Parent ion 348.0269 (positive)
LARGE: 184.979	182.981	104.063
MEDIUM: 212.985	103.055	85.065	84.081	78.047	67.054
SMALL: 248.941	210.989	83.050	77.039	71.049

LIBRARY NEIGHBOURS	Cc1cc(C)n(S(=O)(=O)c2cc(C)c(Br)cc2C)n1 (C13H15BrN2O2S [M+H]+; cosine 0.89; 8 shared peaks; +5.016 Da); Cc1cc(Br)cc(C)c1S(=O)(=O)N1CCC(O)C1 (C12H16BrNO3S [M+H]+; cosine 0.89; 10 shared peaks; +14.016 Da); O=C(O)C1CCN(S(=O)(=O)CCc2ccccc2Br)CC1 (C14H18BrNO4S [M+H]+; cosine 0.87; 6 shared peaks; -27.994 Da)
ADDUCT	[M+H]+
FORMULA	C13H18BrNO3S
PRECURSOR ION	C13H19BrNO3S+
DIAGNOSTIC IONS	77.039 = phenyl
RDBE	5
SMILES	Cc1cc(S(=O)(=O)NCC2CCCO2)c(C)cc1Br
INSTRUMENT	Bruker timsTOF Pro 2
COLLISION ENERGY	40 eV
CCS	168.7
